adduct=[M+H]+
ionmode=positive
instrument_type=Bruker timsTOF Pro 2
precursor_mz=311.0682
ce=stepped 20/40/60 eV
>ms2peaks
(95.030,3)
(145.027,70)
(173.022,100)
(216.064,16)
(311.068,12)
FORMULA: C11H13F3N2O3S
SMILES: CS(=O)(=O)NCCNC(=O)c1ccc(C(F)(F)F)cc1
